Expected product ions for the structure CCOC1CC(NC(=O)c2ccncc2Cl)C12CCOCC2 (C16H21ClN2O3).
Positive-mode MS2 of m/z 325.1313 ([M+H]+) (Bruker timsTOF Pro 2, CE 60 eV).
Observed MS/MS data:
mz,intensity,formula
77.039,4,C6H5+
78.034,17,C5H4N+
91.055,3,C7H7+
92.050,16,C6H6N+
111.995,6,C5H3ClN+
113.003,25,
114.011,28,C5H5ClN+
119.061,100,C7H7N2+
127.019,3,
128.026,61,
138.011,2,
139.990,2,C6H3ClNO+
155.038,12,C7H8ClN2+
157.016,5,C6H6ClN2O+
Collision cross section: 185.3
